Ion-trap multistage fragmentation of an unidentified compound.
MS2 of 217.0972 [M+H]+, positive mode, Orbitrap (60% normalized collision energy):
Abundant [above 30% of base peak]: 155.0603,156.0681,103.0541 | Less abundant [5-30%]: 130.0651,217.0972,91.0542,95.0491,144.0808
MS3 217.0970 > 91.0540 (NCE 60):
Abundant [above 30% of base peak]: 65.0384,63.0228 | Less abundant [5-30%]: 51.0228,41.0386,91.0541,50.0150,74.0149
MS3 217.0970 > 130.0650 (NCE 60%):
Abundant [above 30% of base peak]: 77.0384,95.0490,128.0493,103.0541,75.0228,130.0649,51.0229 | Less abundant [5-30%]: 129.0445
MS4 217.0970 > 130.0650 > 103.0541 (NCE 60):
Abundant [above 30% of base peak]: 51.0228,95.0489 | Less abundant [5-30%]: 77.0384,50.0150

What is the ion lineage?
C12H13N2O2+ -(C5H6N2O2)-> C7H7+
1. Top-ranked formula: C12H12N2O2
2. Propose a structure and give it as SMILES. Cc1ccc(-n2nc(C(=O)O)cc2C)cc1
